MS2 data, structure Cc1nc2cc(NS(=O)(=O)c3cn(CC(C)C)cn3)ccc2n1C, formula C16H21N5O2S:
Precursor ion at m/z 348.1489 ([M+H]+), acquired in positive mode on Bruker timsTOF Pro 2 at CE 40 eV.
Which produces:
HIGH | 161.095
MID | 160.087 [C9H10N3+] 146.072 [C8H8N3+]
Collision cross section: 192.1
